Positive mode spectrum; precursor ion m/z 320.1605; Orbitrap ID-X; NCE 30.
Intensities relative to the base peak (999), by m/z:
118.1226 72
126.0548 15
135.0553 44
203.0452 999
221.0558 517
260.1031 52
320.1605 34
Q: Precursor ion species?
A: [M+H]+
Q: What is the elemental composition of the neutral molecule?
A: C16H21N3O4
Q: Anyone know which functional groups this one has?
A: amide; phenol; pyridine; pyrimidine
Q: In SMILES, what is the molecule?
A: Cc1ccn2c(=O)c(C(=O)NCCCOC(C)C)c(O)nc2c1
